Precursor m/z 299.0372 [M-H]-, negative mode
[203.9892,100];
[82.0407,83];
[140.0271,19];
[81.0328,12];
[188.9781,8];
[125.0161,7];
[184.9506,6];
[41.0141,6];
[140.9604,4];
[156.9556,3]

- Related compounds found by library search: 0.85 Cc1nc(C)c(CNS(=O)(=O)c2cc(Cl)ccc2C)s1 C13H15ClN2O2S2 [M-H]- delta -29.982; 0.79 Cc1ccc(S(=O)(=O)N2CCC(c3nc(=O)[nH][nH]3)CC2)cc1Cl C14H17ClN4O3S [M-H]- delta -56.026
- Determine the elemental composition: C11H13ClN4O2S
- Major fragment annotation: 203.9892 C7H7ClNO2S-, 82.0407 C3H4N3-, 81.0328 C3H3N3-
- Which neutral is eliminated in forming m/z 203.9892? C4H5N3
- Write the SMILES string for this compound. Cc1ccc(Cl)cc1S(=O)(=O)NCCc1ncn[nH]1
- Instrument: Orbitrap ID-X
- CE: NCE 45
